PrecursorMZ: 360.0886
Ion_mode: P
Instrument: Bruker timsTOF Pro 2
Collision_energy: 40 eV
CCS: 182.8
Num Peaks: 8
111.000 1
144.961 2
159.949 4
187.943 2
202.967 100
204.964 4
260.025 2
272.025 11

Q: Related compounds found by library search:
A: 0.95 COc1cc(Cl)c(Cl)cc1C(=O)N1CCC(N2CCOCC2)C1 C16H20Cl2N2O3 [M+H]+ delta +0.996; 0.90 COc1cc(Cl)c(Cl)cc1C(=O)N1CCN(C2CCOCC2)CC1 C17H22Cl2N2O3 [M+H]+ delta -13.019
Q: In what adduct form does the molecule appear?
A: [M+H]+
Q: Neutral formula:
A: C15H19Cl2N3O3
Q: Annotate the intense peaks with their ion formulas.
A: 272.025 C12H12Cl2NO2+; 202.967 C8H5Cl2O2+
Q: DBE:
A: 7
Q: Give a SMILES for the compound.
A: COc1cc(Cl)c(Cl)cc1C(=O)N1CCCN(CC(N)=O)CC1
Q: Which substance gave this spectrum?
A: 2-[4-(4,5-dichloro-2-methoxybenzoyl)-1,4-diazepan-1-yl]acetamide
